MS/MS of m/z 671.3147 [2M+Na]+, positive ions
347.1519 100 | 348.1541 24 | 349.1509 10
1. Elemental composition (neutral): C15H24N4O2S
2. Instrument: Bruker timsTOF Pro 2
3. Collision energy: 40 eV
4. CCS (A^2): 272.6
